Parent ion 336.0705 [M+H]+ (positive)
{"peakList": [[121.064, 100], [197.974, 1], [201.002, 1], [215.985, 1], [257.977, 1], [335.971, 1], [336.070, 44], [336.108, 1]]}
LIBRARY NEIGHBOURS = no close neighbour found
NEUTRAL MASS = 335.0633
FORMULA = C15H18BrN3O
FRAGMENTS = 121.064 C8H9O+
DIAGNOSTIC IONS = 121.064 = methoxybenzyl
RDBE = 8
SMILES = COc1ccc(CN2CC(Cn3cc(Br)cn3)C2)cc1
NAME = 4-bromo-1-({1-[(4-methoxyphenyl)methyl]azetidin-3-yl}methyl)-1H-pyrazole
INSTRUMENT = Orbitrap ID-X
COLLISION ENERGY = NCE 20%
